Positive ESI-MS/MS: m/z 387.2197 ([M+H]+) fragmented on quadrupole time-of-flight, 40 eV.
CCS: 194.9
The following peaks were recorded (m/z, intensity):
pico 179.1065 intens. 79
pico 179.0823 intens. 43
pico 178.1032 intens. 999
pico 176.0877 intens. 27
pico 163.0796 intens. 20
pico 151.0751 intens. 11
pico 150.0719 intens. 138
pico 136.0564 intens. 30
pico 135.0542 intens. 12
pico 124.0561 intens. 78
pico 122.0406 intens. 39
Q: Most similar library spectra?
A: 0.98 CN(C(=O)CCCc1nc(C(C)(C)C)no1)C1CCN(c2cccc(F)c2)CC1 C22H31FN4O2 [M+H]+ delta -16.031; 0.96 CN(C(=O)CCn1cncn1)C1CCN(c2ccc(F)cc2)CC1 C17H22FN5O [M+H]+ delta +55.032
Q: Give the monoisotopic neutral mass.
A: 386.2118
Q: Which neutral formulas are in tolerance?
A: C12H29F2N8O2P (+1.3 ppm), C21H27FN4O2 (+1.6 ppm), C14H32FN4O5P (+7.7 ppm), C19H26F4N4 (+7.9 ppm), C9H24F6N10 (+9.0 ppm); 66 CHNOPSFCl formulas within 10 ppm
Q: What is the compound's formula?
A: C21H27FN4O2
Q: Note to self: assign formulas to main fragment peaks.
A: 179.0823 C9H11N2O2+, 178.1032 C11H13FN+, 150.0719 C9H9FN+, 124.0561 C7H7FN+, 122.0406 C7H5FN+
Q: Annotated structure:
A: CC1Cc2c(C(=O)N(C)C3CCN(c4cccc(F)c4)CC3)n[nH]c2C(C)O1
